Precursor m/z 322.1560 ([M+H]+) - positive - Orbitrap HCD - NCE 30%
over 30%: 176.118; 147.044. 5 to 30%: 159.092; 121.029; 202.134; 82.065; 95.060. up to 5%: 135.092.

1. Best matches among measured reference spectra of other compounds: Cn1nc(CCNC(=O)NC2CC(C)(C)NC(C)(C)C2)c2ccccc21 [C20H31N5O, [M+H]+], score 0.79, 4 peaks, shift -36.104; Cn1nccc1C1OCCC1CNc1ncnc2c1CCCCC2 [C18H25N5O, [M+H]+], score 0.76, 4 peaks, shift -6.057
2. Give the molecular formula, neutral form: C19H19N3O2
3. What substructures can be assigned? ketone, phenol, benzene ring, pyridine, piperazine, pyrrolidine
4. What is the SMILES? O=C(C=CN1CC2CC1CN2c1ccccn1)c1ccccc1O
